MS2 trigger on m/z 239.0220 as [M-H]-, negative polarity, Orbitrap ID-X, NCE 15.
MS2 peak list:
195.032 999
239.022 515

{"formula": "C10H9ClN2O3", "neutral_losses": "CO2 (carbon dioxide) to 195.032", "smiles": "O=C(O)c1cc(N2CCNC2=O)ccc1Cl"}
